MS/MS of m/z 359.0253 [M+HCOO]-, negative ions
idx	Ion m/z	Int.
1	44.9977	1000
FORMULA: C12H15BrN2O3
SMILES: CCC1(O)CN(C(=O)Cn2cc(Br)ccc2=O)C1
INSTRUMENT: Orbitrap ID-X
COLLISION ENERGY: 60% (normalized)
